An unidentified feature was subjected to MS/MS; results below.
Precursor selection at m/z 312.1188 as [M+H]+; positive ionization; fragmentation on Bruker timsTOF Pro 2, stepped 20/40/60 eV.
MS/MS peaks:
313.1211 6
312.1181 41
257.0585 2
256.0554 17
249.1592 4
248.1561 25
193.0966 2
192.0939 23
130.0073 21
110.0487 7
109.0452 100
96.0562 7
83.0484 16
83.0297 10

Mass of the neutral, [M+H]+ basis: 312.1188 - 1.0073 = 311.1115 Da
A 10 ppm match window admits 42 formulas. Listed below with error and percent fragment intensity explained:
C11H19F2N3O3S 0.0 ppm, 87%
C14H18FN3O2S +3.7 ppm, 95%
C9H19ClFN7S +6.4 ppm, 84%
C15H19FNO3P +9.2 ppm, 84%
In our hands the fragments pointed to C14H18FN3O2S: +3.7 ppm, RDBE 7.
Can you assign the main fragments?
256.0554 C10H11FN3O2S+, loss of butene (C4H8)
130.0073 C3H4N3OS+, loss of C11H15FO
109.0452 C7H6F+, loss of C7H13N3O2S; fluorobenzyl
96.0562 C4H6N3+, loss of C10H13FO2S
Here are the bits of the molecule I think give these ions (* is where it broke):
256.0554 *n1nccc1NS(=O)(=O)Cc1cccc(F)c1
109.0452 *Cc1cccc(F)c1
96.0562 *Cn1nccc1N*
Confirmed: CC(C)Cn1nccc1NS(=O)(=O)Cc1cccc(F)c1 (C14H18FN3O2S).
